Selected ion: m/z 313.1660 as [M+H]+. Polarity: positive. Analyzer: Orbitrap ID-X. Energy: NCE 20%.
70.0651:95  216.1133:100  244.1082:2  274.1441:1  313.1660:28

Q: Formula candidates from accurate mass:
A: C17H20N4O2 (+0.3 ppm), C9H22ClFN8O (-0.6 ppm), C12H21ClN8 (+3.1 ppm), C14H21FN4O3 (-3.3 ppm), C12H20F4N4O (+4.5 ppm); 16 CHNOPSFCl formulas within 5 ppm
Q: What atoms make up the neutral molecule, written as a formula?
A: C17H20N4O2
Q: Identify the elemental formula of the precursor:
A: C17H21N4O2+
Q: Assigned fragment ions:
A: 216.1133 C12H14N3O+; 70.0651 C4H8N+
Q: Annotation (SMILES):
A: CCc1cc(=O)nc(-c2cccc(NC(=O)C3CCCN3)c2)[nH]1
